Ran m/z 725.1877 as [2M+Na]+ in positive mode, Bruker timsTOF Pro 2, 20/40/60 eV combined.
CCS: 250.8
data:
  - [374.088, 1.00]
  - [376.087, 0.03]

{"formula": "C16H18ClN3O4", "rdbe": "9"}
